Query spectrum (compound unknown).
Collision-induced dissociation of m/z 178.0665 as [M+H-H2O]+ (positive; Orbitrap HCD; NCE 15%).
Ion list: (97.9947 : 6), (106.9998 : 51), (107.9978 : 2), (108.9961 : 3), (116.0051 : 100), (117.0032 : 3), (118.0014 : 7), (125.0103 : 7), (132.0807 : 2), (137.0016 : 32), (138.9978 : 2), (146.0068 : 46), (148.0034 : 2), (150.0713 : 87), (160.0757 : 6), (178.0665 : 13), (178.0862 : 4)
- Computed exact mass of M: 195.0696
- Identify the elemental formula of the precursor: C10H9FNO+
- Main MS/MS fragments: 150.0713 C9H9FN+; 116.0051 C8HF+
- How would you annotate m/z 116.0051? C8HF+
- Neutral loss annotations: CO (carbon monoxide) to 150.0713
- Candidate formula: C10H10FNO2
- Ring/double-bond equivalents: 6
- What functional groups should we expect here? carboxylic acid, aniline nitrogen, benzene ring, aryl fluoride
- Structure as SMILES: O=C(O)C1CNc2ccc(F)cc2C1
